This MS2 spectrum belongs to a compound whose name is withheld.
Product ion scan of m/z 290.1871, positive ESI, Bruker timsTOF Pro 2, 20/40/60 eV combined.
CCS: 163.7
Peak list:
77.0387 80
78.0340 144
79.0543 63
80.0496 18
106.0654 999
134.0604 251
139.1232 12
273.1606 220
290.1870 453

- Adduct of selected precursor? [M+H]+
- Detected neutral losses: H3N (ammonia) to 273.1606
- Formula: C16H23N3O2
- SMILES: CCc1cccnc1C(=O)N1CCCC(CC(N)=O)CC1
- Annotated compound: 2-[1-(3-ethylpyridine-2-carbonyl)azepan-4-yl]acetamide
